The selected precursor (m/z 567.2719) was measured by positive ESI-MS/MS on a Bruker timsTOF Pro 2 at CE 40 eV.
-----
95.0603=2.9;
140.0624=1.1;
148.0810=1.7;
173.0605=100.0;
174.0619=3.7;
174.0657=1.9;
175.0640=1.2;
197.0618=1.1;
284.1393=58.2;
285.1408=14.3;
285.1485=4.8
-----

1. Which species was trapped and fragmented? [2M+H]+
2. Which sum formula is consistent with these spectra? C16H17N3O2
3. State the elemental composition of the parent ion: C32H35N6O4+
4. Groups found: amide; benzene ring; furan; pyrazole
5. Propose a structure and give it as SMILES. CCc1ccc2occ(C(=O)NCCc3cn[nH]c3)c2c1
